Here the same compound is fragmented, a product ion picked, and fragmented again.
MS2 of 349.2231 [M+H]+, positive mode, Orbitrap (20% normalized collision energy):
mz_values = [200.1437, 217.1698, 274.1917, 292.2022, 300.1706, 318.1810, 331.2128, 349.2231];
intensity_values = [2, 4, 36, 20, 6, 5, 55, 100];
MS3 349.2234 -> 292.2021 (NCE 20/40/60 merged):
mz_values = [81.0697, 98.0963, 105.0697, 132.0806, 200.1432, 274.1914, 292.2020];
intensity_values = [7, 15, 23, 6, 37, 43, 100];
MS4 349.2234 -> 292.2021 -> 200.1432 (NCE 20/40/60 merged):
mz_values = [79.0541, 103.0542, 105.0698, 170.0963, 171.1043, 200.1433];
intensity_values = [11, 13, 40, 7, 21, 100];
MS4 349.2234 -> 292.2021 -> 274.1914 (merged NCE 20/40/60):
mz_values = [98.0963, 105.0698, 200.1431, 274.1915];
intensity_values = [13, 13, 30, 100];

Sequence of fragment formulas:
C18H29N4O3+ -(C2H3NO)-> C16H26N3O2+ -(C2H8N2O2)-> C14H18N+
C18H29N4O3+ -(C2H3NO)-> C16H26N3O2+ -(H2O)-> C16H24N3O+
1. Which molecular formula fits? C18H28N4O3
2. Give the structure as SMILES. CNC(=O)NCC(=O)NCC1CCN(CC(O)c2ccccc2)CC1
